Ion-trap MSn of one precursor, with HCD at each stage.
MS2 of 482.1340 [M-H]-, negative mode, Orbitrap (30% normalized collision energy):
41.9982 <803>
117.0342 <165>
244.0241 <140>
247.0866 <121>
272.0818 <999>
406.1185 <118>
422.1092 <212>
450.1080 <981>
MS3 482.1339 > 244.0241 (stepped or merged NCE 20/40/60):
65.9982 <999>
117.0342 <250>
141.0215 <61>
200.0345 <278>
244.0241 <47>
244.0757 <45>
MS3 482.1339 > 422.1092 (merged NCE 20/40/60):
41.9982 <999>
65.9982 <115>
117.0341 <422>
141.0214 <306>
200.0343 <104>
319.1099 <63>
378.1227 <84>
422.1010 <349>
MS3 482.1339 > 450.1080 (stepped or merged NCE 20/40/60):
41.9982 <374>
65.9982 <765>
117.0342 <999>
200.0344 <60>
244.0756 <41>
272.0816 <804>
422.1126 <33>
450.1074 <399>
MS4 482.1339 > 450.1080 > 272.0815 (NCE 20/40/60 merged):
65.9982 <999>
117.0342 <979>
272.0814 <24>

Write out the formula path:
C27H20N3O6- -(CH4O)-> C26H16N3O5- -(C9H6O4)-> C17H10N3O-
{"formula": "C27H21N3O6", "smiles": "COC(=O)c1ccc(C(=O)OC)c(NC(=O)c2c(-c3ccccc3)c(-c3ccccc3)n[nH]c2=O)c1"}
